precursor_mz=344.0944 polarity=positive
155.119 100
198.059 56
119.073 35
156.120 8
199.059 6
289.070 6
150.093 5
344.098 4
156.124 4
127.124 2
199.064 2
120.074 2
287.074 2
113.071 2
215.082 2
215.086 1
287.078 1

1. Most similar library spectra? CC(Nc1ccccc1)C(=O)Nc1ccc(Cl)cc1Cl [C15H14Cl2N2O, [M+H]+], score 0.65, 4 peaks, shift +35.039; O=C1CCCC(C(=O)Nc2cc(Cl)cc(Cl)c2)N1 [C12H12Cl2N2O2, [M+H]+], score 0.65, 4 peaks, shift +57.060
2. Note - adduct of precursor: [M+H]+
3. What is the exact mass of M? 343.0854
4. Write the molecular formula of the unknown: C15H19Cl2N3O2
5. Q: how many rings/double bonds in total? 7
6. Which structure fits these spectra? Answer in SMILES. CCCN(CC(=O)Nc1cc(Cl)ccc1Cl)C1CCNC1=O
7. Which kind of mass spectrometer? Bruker timsTOF Pro 2
8. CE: 20 eV
9. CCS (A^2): 255.4
